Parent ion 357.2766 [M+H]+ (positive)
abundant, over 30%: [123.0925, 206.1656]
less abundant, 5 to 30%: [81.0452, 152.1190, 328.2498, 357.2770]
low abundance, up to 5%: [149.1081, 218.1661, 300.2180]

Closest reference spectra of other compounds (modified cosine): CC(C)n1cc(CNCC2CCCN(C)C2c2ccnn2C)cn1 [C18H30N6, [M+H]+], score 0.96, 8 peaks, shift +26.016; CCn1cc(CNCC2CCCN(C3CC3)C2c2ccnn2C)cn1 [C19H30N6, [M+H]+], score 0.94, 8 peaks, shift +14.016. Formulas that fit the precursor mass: C20H32N6 (+1.3 ppm), C19H36F4O (-2.5 ppm), C19H37ClN4 (-3.8 ppm), C14H34F2N6O2 (-5.1 ppm), C20H37FN2S (+8.9 ppm); 12 CHNOPSFCl formulas within 10 ppm. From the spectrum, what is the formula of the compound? C20H32N6. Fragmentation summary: 328.2498 C19H30N5+; 218.1661 C13H20N3+; 206.1656 C12H20N3+; 152.1190 C8H14N3+; 149.1081 C9H13N2+; 123.0925 C7H11N2+; 81.0452 C4H5N2+. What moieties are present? secondary amine; tertiary amine; piperidine; pyrazole. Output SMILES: CC(C)n1cc(CNCC2CCCN(C3CC3)C2c2ccnn2C)cn1. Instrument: Bruker timsTOF Pro 2. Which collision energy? 20 eV. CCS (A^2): 189.6.
